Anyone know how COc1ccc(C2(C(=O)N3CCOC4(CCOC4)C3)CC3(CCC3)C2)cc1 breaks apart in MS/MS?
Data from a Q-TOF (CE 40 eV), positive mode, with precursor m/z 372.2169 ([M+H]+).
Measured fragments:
Mz 77.039 height 3.7 ann C6H5+
Mz 83.050 height 12.8 ann C5H7O+
Mz 91.055 height 8.0 ann C7H7+
Mz 93.071 height 8.4 ann C7H9+
Mz 121.065 height 69.0 ann C8H9O+
Mz 126.092 height 3.9 ann C7H12NO+
Mz 129.070 height 5.5 ann C10H9+
Mz 133.065 height 34.2 ann C9H9O+
Mz 135.081 height 7.0 ann C9H11O+
Mz 144.058 height 17.2 ann C10H8O+
Mz 145.065 height 14.7 ann C10H9O+
Mz 146.073 height 7.4 ann C10H10O+
Mz 147.081 height 15.1 ann C10H11O+
Mz 158.073 height 12.9 ann C11H10O+
Mz 159.081 height 100.0 ann C11H11O+
Mz 172.089 height 9.1 ann C12H12O+
Mz 173.096 height 32.2 ann C12H13O+
Mz 186.104 height 6.0 ann C13H14O+
Mz 187.112 height 13.4 ann C13H15O+
Mz 201.128 height 53.6 ann C14H17O+
CCS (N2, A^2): 189.2
